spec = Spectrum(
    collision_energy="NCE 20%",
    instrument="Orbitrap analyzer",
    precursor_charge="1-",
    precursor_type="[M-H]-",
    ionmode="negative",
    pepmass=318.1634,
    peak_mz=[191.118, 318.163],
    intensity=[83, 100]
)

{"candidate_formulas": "C14H23F2N3O3 (-0.2 ppm), C15H27FNO3P (-1.8 ppm), C16H27ClFNO2 (-2.4 ppm), C17H25N3OS (-3.6 ppm), C11H24F3N3O4 (-3.8 ppm); 12 CHNOPSFCl formulas within 5 ppm", "formula": "C17H25N3OS", "rdbe": "7", "groups": "methoxy; aniline nitrogen; benzene ring; piperazine", "smiles": "COc1cccc(N2CCN(C(=S)NC3CCCC3)CC2)c1", "name": "N-cyclopentyl-4-(3-methoxyphenyl)piperazine-1-carbothioamide"}
